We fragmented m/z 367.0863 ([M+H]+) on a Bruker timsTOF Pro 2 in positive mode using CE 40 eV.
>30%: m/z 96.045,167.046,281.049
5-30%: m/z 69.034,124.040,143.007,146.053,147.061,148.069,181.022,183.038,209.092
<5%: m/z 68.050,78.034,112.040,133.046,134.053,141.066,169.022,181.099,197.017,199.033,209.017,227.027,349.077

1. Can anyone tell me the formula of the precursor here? C17H17ClFN2O4+
2. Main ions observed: 281.049 C13H11ClFN2O2+, 209.092 C10H13N2O3+, 167.046 C7H7N2O3+, 148.069 C10H9F+, 143.007 C7H5ClF+, 124.040 C6H6NO2+, 96.045 C5H6NO+, 69.034 C4H5O+
3. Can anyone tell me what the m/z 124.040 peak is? C6H6NO2+
4. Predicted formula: C17H16ClFN2O4
5. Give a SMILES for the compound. O=C1NC(=O)C2CN(C(=O)C3CCOC3c3ccc(Cl)c(F)c3)CC12
